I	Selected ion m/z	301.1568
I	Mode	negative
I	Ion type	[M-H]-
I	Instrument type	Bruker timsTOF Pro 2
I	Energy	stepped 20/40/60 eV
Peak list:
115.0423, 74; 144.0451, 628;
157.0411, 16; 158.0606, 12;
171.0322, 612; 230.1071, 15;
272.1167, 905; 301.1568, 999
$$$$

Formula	C17H22N2O3
Smiles	CCOc1cccc2[nH]cc(CC(=O)N3CCOC(C)C3)c12
